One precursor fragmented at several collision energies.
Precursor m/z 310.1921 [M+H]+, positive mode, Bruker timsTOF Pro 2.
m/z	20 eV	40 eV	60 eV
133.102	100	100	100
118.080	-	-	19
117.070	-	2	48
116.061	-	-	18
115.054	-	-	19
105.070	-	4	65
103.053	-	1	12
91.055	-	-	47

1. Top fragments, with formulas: 133.102 C10H13+, 117.070 C9H9+, 116.061 C9H8+, 115.054 C9H7+, 105.070 C8H9+, 103.053 C8H7+, 91.055 C7H7+
2. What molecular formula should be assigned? C19H23N3O
3. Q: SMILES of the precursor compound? n1(Cc2c(C)cc(C)cc2C)nc(CC)c(CC)c(C#N)c1=O
